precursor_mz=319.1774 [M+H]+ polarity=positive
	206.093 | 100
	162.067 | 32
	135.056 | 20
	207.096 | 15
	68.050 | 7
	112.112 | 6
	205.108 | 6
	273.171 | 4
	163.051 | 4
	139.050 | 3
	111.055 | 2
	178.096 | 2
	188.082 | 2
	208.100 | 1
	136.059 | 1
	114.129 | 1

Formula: C16H22N4O3
Name: 2-cyclopropyl-6-[2-(2-methylpropyl)-3-oxopiperazine-1-carbonyl]-3,4-dihydropyrimidin-4-one
Smiles: CC(C)CC1C(=O)NCCN1C(=O)c1cc(=O)[nH]c(C2CC2)n1
Instrument: Bruker timsTOF Pro 2
Collision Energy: 40 eV
Ccs: 178.6
